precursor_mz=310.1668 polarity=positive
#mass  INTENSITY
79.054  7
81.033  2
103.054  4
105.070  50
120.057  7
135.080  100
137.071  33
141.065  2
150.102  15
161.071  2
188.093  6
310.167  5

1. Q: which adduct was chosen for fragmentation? [M+H]+
2. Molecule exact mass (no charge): 309.1590
3. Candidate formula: C17H19N5O
4. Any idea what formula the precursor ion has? C17H20N5O+
5. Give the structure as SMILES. COc1ccccc1CCNc1cc(-n2cc(C)cn2)ncn1
6. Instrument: Orbitrap ID-X
7. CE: NCE 45
